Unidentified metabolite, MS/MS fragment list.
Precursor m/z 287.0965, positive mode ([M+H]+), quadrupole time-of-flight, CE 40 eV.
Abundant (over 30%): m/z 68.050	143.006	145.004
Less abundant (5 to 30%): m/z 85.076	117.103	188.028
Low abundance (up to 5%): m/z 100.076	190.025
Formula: C13H16ClFN2O2
Smiles: c1(CC(=O)NC2CNCC2OC)ccc(F)cc1Cl
